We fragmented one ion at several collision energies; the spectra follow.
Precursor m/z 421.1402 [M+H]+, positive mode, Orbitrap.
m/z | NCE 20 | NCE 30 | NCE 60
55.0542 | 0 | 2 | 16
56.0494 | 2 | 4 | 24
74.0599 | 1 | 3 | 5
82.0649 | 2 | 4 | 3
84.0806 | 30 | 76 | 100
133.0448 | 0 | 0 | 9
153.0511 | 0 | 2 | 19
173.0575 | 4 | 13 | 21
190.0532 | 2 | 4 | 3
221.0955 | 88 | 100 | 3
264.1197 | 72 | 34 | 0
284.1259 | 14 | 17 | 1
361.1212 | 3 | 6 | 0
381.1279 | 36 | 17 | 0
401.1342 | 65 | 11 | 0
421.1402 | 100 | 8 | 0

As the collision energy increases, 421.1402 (C18H24F3N2O4S+) gives way to 84.0806 (C5H10N+) as the dominant ion.
FORMULA: C18H23F3N2O4S
SMILES: c1cc(C(F)(F)F)ccc1CCC(=O)N1CCC(S(=O)(=O)CC(=O)NC)CC1
